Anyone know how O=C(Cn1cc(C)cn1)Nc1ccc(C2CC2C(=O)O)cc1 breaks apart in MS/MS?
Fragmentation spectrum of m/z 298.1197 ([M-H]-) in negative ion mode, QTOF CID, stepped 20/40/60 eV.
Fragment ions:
- > 30 %: 254.1302, 298.1203
- 5–30 %: 81.0458, 132.0452, 132.0823, 172.0764, 202.0501, 228.1144, 252.1154
- ≤ 5 %: 121.0399, 130.0672, 158.0607, 176.0713
Collision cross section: 181.4
